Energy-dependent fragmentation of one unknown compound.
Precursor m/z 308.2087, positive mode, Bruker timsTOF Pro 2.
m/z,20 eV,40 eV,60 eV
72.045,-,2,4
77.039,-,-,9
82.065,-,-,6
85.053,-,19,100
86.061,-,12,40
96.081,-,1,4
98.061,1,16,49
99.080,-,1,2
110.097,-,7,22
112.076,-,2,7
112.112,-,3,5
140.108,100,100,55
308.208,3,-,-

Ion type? [M+H]+
Assign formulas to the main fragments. 140.108 C8H14NO+; 110.097 C7H12N+; 98.061 C5H8NO+; 86.061 C4H8NO+
Which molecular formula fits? C15H25N5O2
Annotated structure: C1CC(Cn2nnnc2CN2CCOCC2C2CC2)CCO1
